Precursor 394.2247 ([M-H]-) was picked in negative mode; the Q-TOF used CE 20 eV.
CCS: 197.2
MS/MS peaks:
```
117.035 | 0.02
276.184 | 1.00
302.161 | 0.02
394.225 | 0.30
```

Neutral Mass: 395.2321
Formula: C22H29N5O2
Groups: amide, benzene ring, pyrrolidine
Smiles: O=C(NCCc1nnc2n1CCCCC2)C1CCCN1C(=O)Cc1ccccc1
